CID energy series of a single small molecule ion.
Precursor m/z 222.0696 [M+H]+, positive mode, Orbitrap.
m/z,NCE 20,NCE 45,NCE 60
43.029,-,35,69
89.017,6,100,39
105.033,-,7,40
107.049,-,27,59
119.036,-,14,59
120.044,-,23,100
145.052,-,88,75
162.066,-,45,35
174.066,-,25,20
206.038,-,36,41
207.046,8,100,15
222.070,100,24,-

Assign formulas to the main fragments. 207.046 C9H9N3OS+; 206.038 C9H8N3OS+; 174.066 C9H8N3O+; 162.066 C8H8N3O+; 107.049 C7H7O+; 105.033 C7H5O+
Determine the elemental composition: C10H11N3OS
Please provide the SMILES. c1cccc(OC)c1-c1nc(SC)n[nH]1
